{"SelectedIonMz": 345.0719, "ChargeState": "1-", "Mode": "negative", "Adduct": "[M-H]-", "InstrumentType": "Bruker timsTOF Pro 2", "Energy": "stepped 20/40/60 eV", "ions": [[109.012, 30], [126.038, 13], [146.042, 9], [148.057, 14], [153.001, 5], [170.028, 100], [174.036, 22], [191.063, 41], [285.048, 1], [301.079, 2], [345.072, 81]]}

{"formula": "C17H15FN2O3S", "smiles": "O=C(O)CC(NC(=O)Cc1c[nH]c2ccc(F)cc12)c1cccs1"}
